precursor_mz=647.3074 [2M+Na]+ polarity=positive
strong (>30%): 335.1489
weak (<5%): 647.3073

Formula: C17H20N4O2
Instrument: Bruker timsTOF Pro 2
Collision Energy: 20 eV
Ccs: 271.8
